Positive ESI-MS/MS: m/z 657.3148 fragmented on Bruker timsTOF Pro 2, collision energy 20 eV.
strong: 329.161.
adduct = [2M+H]+
formula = C17H20N4O3
